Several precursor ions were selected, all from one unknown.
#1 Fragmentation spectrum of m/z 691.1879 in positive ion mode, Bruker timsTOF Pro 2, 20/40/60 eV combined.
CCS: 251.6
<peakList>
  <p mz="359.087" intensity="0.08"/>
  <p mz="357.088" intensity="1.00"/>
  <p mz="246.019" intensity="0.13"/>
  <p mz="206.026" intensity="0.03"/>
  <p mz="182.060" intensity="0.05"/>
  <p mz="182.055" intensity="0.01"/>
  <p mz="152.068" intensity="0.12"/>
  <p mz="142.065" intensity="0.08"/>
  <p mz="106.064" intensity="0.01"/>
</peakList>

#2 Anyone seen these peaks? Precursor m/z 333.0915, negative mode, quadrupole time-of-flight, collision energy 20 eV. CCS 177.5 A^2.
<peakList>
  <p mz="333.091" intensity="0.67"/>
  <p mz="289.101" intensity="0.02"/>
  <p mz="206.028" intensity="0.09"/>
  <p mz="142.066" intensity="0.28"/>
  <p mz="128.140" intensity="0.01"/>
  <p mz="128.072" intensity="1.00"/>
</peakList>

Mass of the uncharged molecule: 334.0993 from 691.1879 as [2M+Na]+, 334.0988 from 333.0915 as [M-H]-.
Formula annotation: C16H18N2O4S. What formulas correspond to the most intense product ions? from the [2M+Na]+ precursor, 357.088 C16H18N2NaO4S+, 152.068 C6H11NNaO2+, 142.065 C10H8N+. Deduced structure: O=S(=O)(Cc1cccc2cccnc12)N1CCCCC1C(=O)O. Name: 1-[(quinolin-8-yl)methanesulfonyl]piperidine-2-carboxylic acid.
